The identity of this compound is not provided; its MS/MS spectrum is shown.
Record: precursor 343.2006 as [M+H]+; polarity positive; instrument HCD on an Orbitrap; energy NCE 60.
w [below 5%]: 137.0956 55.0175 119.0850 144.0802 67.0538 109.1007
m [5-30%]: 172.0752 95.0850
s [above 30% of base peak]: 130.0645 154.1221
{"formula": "C20H26N2O3", "smiles": "O=C(O)CC1(CNC(=O)CCc2c[nH]c3ccccc23)CCCCC1"}
